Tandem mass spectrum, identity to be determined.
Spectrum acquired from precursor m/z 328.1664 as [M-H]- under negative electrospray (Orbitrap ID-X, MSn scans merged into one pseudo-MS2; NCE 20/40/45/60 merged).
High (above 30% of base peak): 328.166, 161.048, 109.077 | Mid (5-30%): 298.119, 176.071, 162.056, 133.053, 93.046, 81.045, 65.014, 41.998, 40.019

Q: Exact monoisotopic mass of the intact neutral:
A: 329.1739
Q: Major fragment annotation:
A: 176.071 C10H10NO2-, 161.048 C9H7NO2-, 133.053 C8H7NO-, 109.077 C6H9N2-, 93.046 C5H5N2-
Q: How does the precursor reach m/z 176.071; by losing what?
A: C8H12N2O
Q: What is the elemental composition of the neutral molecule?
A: C18H23N3O3
Q: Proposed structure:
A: COc1cc2c(cc1OC)C(NC(=O)c1cc(C(C)C)[nH]n1)CC2
